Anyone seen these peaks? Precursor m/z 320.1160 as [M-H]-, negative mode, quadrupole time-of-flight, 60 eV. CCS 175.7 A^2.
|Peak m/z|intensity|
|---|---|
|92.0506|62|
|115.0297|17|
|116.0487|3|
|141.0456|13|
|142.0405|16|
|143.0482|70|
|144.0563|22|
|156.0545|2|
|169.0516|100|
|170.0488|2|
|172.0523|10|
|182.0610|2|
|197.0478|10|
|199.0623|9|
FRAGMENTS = 199.0623 C10H7N4O-, 172.0523 C9H6N3O-, 169.0516 C9H5N4-, 144.0563 C8H6N3-, 142.0405 C8H4N3-, 141.0456 C9H5N2-, 92.0506 C6H6N-
FORMULA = C17H15N5O2
GROUPS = amide; benzene ring
SMILES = c1ccc(C(=O)NCC(=O)Nc2ccccc2)cc1-c1ncn[nH]1
